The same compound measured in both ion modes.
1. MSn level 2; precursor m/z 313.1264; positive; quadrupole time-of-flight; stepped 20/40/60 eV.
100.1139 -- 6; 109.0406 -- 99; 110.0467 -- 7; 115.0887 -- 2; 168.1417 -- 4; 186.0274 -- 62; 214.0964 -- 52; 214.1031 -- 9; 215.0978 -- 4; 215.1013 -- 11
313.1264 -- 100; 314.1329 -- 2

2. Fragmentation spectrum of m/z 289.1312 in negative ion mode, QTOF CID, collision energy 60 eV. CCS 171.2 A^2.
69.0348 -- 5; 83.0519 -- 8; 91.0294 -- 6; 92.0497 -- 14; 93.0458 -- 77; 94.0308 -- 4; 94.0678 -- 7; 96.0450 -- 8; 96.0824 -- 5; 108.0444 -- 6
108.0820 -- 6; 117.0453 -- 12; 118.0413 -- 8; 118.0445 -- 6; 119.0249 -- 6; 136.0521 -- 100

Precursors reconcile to 290.1372 from 313.1264 as [M+Na]+, 290.1385 from 289.1312 as [M-H]-.
Empirical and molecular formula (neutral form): C14H18N4O3
Product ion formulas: from the [M-H]- precursor, 136.0521 C6H6N3O-; 96.0450 C5H6NO-; 93.0458 C5H5N2-; 92.0497 C6H6N-; 83.0519 C5H7O-
2D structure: NC(=O)c1ccc(NC(=O)N2CCOCC3(CC3)C2)cn1
